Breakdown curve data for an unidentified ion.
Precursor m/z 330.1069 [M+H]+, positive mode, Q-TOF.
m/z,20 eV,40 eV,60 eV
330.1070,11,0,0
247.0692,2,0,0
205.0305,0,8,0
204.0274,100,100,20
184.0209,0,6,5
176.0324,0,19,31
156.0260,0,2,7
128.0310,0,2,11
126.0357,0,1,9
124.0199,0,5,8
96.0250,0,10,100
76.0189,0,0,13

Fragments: 204.0274 C8H5F3NO2+; 176.0324 C7H5F3NO+; 128.0310 C6H4F2N+
Formula: C14H14F3N3O3
Smiles: C(Oc1ncccc1C(=O)N(C)Cc1cc(C)on1)C(F)(F)F
